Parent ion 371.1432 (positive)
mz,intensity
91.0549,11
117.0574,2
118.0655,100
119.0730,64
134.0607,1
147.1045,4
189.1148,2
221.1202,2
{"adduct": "[M+H]+", "formula": "C20H22N2O3S", "diagnostic_ions": "91.0549 = benzyl/tropylium", "smiles": "CC(=O)N1CCc2ccc(S(=O)(=O)N3CCc4ccccc43)cc2CC1", "instrument": "Bruker timsTOF Pro 2", "collision_energy": "60 eV", "ccs": "176.2"}
